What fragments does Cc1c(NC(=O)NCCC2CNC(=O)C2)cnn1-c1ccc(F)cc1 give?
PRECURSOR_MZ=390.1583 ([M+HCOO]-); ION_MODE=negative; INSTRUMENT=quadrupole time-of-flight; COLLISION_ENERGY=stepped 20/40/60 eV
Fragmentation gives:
over 30%: 153.067 / 344.152
5 to 30%: 190.078
up to 5%: 148.044 / 163.067
Collision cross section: 199.8
